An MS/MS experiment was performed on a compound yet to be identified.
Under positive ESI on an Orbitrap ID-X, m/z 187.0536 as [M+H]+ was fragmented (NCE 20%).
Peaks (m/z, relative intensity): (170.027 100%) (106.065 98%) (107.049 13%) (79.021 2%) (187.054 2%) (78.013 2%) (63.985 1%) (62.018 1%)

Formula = C7H10N2O2S
Class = Benzene and substituted derivatives / Benzenesulfonamides
Smiles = NCc1ccc(S(N)(=O)=O)cc1
Name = mafenide
